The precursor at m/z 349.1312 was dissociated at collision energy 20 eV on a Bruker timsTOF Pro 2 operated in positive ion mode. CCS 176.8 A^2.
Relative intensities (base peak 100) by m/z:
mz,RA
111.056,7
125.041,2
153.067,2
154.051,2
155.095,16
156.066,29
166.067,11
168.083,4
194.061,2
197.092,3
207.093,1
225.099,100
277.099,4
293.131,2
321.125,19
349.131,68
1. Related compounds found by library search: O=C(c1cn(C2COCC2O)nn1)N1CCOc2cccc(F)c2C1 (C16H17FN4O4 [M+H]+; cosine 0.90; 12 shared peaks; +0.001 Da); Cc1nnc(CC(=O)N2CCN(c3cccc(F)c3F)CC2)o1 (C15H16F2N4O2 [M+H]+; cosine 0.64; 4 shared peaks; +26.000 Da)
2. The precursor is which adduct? [M+H]+
3. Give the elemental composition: C16H17FN4O4
4. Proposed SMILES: c1(C(=O)N2CCOc3c(F)cccc3C2)cn(C2COCC2O)nn1
